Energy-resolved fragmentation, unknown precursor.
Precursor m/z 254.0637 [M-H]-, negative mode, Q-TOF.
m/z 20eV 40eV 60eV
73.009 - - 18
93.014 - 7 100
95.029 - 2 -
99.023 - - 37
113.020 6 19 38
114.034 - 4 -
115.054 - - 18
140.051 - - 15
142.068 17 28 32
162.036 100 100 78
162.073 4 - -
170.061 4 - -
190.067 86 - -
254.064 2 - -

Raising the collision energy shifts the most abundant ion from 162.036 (C9H5FNO-) to 93.014 (C6H2F-).
{"formula": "C12H11F2NO3", "smiles": "O=C(O)C1CCCN1C(=O)c1cccc(F)c1F", "name": "(2R)-1-(2,3-difluorobenzoyl)pyrrolidine-2-carboxylic acid"}
